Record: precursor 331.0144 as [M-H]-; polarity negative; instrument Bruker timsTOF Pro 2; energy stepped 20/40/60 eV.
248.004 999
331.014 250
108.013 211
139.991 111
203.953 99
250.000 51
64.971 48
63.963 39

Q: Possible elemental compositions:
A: C9H13FO10S (+1.0 ppm), C10H12ClF3N2O3S (+2.3 ppm), C11H13N2O6PS (-4.6 ppm), C9H16O9S2 (-5.7 ppm), C10H12N4O5S2 (-9.7 ppm); 116 CHNOPSFCl formulas within 10 ppm
Q: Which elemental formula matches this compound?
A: C10H12ClF3N2O3S
Q: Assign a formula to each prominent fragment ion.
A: 203.953 C6H3ClNO3S-; 139.991 C6H3ClNO-; 108.013 C2H6NO2S-; 64.971 HO2S-; 63.963 O2S-
Q: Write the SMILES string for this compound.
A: CN(C)S(=O)(=O)Nc1ccc(OCC(F)(F)F)c(Cl)c1
Q: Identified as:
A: {[3-chloro-4-(2,2,2-trifluoroethoxy)phenyl]sulfamoyl}dimethylamine
